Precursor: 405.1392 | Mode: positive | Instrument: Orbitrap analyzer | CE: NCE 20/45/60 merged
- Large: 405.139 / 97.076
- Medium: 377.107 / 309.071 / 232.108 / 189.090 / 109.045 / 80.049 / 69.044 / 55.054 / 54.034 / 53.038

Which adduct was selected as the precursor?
[M+H]+
Q: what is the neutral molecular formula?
C19H21FN4O3S
Structure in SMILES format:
C1CCC1c1nnc(-c2[nH]c(C)c(S(=O)(=O)NCc3ccccc3F)c2C)o1
What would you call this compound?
5-(5-CYCLOBUTYL-1,3,4-OXADIAZOL-2-YL)-N-[(2-FLUOROPHENYL)METHYL]-2,4-DIMETHYL-1H-PYRROLE-3-SULFONAMIDE
